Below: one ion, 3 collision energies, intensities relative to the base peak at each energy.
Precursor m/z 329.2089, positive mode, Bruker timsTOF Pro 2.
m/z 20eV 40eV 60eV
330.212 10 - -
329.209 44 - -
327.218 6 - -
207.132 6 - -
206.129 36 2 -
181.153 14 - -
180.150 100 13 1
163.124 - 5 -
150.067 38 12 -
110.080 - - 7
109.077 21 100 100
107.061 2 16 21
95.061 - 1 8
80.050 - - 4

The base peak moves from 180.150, C10H18N3+, at the lowest energy to 109.077, C6H9N2+, at the highest.
adduct	[M+H]+
fragments	206.129 C11H16N3O+, 180.150 C10H18N3+, 150.067 C7H8N3O+, 109.077 C6H9N2+, 107.061 C6H7N2+
formula	C17H24N6O
smiles	Cn1ncc2c1CC(C)(C)CN(C(=O)NCCc1cnccn1)C2
